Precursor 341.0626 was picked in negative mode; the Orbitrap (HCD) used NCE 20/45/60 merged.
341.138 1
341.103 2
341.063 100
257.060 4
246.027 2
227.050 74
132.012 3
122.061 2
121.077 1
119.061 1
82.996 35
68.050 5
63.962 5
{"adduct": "[M-H]-", "formula": "C14H18N2O4S2", "smiles": "Cc1noc(C)c1S(=O)(=O)NC1(c2cccs2)CCOCC1"}
